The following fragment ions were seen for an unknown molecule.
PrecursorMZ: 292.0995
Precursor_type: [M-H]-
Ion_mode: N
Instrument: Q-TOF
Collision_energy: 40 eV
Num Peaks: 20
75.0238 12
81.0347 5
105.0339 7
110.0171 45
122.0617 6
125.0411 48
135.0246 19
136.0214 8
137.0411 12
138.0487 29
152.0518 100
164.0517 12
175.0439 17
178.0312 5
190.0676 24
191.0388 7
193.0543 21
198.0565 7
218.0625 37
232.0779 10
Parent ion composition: C15H15FNO4-. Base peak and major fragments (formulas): 152.0518 C8H7FNO-; 125.0411 C7H6FO-; 110.0171 C6H3FO-. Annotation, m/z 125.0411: C7H6FO-. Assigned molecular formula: C15H16FNO4. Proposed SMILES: c1cc(C(=O)O)oc1CNC(C)c1ccc(OC)c(F)c1.
